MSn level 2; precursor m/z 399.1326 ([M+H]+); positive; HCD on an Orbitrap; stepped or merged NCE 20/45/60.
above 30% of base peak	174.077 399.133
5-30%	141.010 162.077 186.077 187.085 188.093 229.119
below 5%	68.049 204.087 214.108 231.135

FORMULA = C19H19ClN6O2
SMILES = O=C(COc1ccc(Cl)cc1)N1CCN(c2cc(-n3cccn3)ncn2)CC1
